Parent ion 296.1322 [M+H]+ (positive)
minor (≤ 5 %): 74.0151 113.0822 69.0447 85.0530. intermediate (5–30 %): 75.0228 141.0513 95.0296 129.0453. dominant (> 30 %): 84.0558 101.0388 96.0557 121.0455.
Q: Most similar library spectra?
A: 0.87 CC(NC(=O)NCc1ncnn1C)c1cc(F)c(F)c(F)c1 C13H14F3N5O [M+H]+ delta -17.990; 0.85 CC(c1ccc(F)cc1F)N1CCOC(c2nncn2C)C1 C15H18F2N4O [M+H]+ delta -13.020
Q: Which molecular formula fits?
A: C13H15F2N5O
Q: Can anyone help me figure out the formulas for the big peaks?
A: 141.0513 C8H7F2+; 101.0388 C8H5+; 96.0557 C4H6N3+; 84.0558 C3H6N3+; 75.0228 C6H3+
Q: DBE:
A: 8
Q: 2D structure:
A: CC(NC(=O)NCc1ncnn1C)c1ccc(F)cc1F
Q: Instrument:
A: Bruker timsTOF Pro 2
Q: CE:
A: 60 eV
Q: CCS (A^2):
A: 166.7
